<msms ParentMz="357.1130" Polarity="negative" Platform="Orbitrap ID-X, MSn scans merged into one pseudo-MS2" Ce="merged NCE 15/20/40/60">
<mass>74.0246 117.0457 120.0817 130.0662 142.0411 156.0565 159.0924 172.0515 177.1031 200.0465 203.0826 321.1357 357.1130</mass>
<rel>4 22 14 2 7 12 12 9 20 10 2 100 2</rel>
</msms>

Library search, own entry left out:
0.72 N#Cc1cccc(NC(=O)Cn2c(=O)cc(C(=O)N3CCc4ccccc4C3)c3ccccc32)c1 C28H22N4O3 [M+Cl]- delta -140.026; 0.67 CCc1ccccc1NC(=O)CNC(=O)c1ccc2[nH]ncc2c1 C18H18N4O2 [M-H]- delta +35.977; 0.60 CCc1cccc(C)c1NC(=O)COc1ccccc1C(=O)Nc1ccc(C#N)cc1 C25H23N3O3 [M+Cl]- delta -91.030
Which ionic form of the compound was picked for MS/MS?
[M+Cl]-
Mass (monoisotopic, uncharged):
322.1430
Formula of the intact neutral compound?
C18H18N4O2
Annotated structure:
c1cc(C)c(NC(=O)CNC(=O)c2ccc3[nH]ncc3c2)c(C)c1
